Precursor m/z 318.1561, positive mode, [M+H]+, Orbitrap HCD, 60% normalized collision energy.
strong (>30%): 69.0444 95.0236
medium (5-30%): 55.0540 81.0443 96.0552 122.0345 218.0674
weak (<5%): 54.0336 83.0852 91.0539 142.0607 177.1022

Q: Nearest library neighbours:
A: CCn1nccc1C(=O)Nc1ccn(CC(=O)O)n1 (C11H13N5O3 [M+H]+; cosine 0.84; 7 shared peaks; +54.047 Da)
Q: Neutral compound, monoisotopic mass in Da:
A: 317.1488
Q: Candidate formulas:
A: C15H19N5O3 (+0.1 ppm), C12H23ClF3N3O (+2.0 ppm), C9H25Cl2N7O (-3.0 ppm); 16 CHNOPSFCl formulas within 5 ppm
Q: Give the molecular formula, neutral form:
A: C15H19N5O3
Q: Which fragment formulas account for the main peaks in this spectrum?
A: 218.0674 C9H8N5O2+; 122.0345 C5H4N3O+; 96.0552 C4H6N3+; 95.0236 C4H3N2O+; 83.0852 C6H11+; 81.0443 C4H5N2+; 69.0444 C3H5N2+; 55.0540 C4H7+
Q: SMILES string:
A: O=C(O)Cn1ccc(NC(=O)c2cnn(C3CCCCC3)c2)n1
